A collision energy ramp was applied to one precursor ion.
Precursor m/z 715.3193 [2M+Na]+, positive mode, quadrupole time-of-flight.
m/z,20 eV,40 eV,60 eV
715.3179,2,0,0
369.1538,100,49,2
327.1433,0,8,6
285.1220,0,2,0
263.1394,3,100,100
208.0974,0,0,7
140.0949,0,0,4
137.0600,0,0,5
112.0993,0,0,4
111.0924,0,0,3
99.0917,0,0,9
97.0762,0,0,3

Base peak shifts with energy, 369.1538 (C17H22N4NaO4+) first, then 263.1394 (C14H19N2O3+) at the top of the ramp.
formula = C17H22N4O4
smiles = COc1ccccc1OCC(=O)N1CCN(Cc2noc(C)n2)CC1
